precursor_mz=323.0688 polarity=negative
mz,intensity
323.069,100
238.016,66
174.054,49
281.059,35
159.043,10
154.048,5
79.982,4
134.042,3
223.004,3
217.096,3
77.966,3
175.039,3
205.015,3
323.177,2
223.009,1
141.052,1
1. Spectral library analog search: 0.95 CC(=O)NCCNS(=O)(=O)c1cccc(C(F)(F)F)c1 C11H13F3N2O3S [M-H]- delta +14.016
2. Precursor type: [M-H]-
3. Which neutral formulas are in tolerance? C14H13FN2O6 (+1.0 ppm), C12H15F3N2O3S (+1.6 ppm), C12H13ClN6O3 (+7.1 ppm), C7H18F2N4O4S2 (+7.2 ppm), C8H17ClF3N4O2P (+9.6 ppm); 87 CHNOPSFCl formulas within 10 ppm
4. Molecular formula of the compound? C12H15F3N2O3S
5. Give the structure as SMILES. CC(=O)NCCNS(=O)(=O)c1ccc(C)c(C(F)(F)F)c1
6. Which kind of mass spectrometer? Bruker timsTOF Pro 2
7. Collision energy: stepped 20/40/60 eV
8. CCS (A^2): 170.6
